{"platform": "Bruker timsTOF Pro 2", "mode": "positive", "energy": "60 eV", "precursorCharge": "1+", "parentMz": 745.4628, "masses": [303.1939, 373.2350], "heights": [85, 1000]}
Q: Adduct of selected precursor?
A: [2M+H]+
Q: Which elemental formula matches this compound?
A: C19H28N6O2
Q: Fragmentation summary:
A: 373.2350 C19H29N6O2+, 303.1939 C15H23N6O+
Q: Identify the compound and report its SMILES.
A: CC(C)C(=O)N1CC(CNc2ncnc3c2cnn3C)C2(CCOCC2)C1
